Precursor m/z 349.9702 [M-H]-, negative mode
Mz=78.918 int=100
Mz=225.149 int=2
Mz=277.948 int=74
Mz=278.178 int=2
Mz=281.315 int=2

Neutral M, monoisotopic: 350.9776. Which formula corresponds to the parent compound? C11H14BrNO5S. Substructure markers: 78.918 = bromide. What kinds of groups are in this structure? carboxylic acid; methoxy; sulfonamide; benzene ring; aryl bromide. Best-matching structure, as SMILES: COc1ccc(S(=O)(=O)N(C)CCC(=O)O)c(Br)c1. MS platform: Bruker timsTOF Pro 2. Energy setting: stepped 20/40/60 eV. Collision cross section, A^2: 181.9.
